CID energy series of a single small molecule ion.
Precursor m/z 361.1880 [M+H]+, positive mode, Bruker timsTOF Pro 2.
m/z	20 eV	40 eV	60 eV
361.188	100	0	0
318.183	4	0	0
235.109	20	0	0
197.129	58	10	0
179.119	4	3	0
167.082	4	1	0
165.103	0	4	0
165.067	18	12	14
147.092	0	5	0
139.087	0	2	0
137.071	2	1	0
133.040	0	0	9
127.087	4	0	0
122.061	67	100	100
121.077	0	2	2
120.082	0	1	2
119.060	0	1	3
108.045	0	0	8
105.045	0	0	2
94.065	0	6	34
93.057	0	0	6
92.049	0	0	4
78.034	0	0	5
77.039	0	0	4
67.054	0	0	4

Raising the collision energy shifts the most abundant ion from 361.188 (C18H25N4O4+) to 122.061 (C7H8NO+).
- Fragment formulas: 235.109 C12H15N2O3+; 197.129 C10H17N2O2+; 165.067 C8H9N2O2+; 122.061 C7H8NO+; 94.065 C6H8N+
- Candidate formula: C18H24N4O4
- Inferred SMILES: COCCn1cc(C2OCCC2C(=O)NCc2ccc(OC)nc2)cn1
